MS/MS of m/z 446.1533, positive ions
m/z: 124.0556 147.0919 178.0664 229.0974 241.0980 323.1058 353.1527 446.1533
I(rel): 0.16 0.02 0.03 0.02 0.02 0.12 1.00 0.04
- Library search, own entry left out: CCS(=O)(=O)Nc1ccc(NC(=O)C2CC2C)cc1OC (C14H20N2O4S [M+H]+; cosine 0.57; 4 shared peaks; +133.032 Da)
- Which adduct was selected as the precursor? [M+H]+
- Formulas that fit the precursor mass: C23H25F2N3S2 (+0.5 ppm), C22H24FN3O4S (-2.5 ppm), C25H26ClF2NS (+4.0 ppm), C24H28ClNO3S (-4.1 ppm); 111 CHNOPSFCl formulas within 5 ppm
- Which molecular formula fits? C22H24FN3O4S
- Fragmentation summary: 323.1058 C15H19N2O4S+; 124.0556 C7H7FN+
- Detected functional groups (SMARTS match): amide; lactam; aniline nitrogen; sulfonamide; benzene ring; aryl fluoride
- Structural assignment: CCS(=O)(=O)N1CCCc2cc(NC(=O)C3CC(=O)N(c4ccc(F)cc4)C3)ccc21
- Which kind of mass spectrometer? Orbitrap ID-X
- Which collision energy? 20% (normalized)
